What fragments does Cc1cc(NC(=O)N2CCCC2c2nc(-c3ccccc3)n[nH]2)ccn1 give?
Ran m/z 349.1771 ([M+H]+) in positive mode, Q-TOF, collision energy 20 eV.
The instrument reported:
135.056:25[C7H7N2O+] 146.072:6[C8H8N3+] 215.130:100[C12H15N4+]
